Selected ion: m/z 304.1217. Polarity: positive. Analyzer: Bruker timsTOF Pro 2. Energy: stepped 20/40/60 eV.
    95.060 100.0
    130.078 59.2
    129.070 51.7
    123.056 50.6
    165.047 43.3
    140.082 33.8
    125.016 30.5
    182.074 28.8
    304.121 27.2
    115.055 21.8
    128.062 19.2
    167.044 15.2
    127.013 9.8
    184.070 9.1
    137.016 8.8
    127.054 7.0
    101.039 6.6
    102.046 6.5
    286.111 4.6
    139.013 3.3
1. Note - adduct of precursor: [M+H]+
2. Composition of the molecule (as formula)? C16H18ClN3O
3. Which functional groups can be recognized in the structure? amide, benzene ring, pyrazole, aryl chloride
4. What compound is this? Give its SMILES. Cc1cc(CC(=O)NCC2(c3ccccc3Cl)CC2)n[nH]1
